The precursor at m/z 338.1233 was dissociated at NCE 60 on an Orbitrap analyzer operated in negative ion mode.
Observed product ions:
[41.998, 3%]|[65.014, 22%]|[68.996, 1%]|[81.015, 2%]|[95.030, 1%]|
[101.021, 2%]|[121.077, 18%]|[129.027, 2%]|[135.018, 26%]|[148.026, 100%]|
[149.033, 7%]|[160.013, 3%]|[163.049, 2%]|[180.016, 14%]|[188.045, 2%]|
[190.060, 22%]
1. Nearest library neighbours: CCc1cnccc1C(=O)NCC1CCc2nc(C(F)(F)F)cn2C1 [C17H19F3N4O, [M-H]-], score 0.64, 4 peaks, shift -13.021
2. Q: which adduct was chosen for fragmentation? [M-H]-
3. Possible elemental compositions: C15H16F3N5O (-0.3 ppm), C14H27Cl2N3S (+0.9 ppm), C13H21N7S2 (+1.7 ppm); 24 CHNOPSFCl formulas within 5 ppm
4. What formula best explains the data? C15H16F3N5O
5. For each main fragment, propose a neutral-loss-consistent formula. 190.060 C7H7F3N3-, 149.033 C5H4F3N2-, 135.018 C4H2F3N2-, 121.077 C7H9N2-, 65.014 C3HN2-
6. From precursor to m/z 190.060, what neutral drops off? C8H8N2O
7. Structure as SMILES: Cc1cc(NC(=O)N2CCn3nc(C(F)(F)F)cc3C2)cc(C)n1
